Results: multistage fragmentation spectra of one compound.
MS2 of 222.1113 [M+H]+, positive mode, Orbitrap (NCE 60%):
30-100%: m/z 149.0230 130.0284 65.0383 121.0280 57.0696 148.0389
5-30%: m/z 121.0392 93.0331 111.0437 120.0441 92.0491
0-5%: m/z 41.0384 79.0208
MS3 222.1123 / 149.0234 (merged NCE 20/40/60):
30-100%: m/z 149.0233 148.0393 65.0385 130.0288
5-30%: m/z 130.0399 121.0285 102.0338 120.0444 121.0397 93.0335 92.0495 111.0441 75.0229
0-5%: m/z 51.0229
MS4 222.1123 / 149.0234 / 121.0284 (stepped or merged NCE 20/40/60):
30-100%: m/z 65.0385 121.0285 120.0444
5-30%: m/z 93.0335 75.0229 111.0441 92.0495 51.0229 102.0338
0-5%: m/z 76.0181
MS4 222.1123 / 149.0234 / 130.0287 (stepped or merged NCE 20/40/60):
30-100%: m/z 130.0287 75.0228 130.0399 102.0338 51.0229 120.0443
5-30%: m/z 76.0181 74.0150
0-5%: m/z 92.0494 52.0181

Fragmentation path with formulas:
C12H16NO3+, minus C4H11N gives C8H5O3+, minus CO gives C7H5O2+
Formula	C12H15NO3
Smiles	CC(C)(C)NC(=O)c1ccccc1C(=O)O
